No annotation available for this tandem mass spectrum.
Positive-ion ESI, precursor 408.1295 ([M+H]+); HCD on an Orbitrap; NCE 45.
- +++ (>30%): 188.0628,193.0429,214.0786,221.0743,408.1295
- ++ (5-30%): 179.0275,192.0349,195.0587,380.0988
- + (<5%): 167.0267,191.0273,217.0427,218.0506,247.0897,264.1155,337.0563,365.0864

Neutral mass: 407.1228. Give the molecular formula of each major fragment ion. 380.0988 C16H16F2N5O2S+; 221.0743 C11H13N2OS+; 214.0786 C9H10F2N3O+; 195.0587 C9H11N2OS+; 193.0429 C9H9N2OS+; 191.0273 C9H7N2OS+; 188.0628 C7H8F2N3O+; 179.0275 C8H7N2OS+. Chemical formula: C18H19F2N5O2S. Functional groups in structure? aniline nitrogen, benzene ring, piperazine, thiazole, pyrimidine. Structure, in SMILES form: C1CN(c2nc(C(F)F)cc(=O)[nH]2)CCN1c1nc2c(OCC)cccc2s1.
